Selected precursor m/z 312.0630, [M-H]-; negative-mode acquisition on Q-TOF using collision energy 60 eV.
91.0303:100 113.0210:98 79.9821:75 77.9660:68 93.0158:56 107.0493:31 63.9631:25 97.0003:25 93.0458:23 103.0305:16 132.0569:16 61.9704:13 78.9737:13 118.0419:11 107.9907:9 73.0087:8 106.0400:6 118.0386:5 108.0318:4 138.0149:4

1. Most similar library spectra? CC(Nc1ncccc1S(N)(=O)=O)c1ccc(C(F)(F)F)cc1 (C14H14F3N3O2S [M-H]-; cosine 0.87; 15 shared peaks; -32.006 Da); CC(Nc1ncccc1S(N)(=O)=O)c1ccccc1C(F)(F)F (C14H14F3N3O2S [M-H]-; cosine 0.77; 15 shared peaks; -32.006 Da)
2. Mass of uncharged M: 313.0697
3. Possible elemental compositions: C13H13F2N3O2S (+2.0 ppm), C8H8F5N7O (-2.5 ppm), C10H12ClF4N5 (-4.7 ppm), C14H12N5O2P (-8.3 ppm); 59 CHNOPSFCl formulas within 10 ppm
4. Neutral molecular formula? C13H13F2N3O2S
5. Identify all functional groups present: sulfonamide, benzene ring, pyridine, aryl fluoride
6. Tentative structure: CC(Nc1ncccc1S(N)(=O)=O)c1ccc(F)c(F)c1
7. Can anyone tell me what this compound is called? 2-{[1-(3,4-difluorophenyl)ethyl]amino}pyridine-3-sulfonamide
